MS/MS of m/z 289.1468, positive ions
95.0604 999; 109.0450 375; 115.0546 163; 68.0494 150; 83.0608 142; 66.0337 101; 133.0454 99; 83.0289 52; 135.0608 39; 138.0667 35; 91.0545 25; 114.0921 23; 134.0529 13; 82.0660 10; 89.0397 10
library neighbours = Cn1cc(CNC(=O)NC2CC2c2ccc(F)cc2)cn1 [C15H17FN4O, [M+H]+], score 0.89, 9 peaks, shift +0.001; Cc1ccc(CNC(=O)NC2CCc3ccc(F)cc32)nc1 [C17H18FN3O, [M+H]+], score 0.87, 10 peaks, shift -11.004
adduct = [M+H]+
neutral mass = 288.1386
candidate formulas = C15H17FN4O (+3.1 ppm), C15H20N4S (-4.7 ppm), C14H21FO5 (+7.7 ppm), C12H23F3O2S (+8.5 ppm); 22 CHNOPSFCl formulas within 10 ppm
formula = C15H17FN4O
fragments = 135.0608 C9H8F+, 133.0454 C9H6F+, 115.0546 C9H7+, 109.0450 C7H6F+, 95.0604 C5H7N2+, 83.0608 C4H7N2+, 68.0494 C4H6N+, 66.0337 C4H4N+
diagnostic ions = 109.0450 = fluorobenzyl; 91.0545 = benzyl/tropylium
rdbe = 9
groups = urea; benzene ring; pyrazole; aryl fluoride
smiles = Cc1n[nH]cc1CNC(=O)NC1CC1c1cccc(F)c1
instrument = Bruker timsTOF Pro 2
collision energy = 60 eV
ccs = 175.6
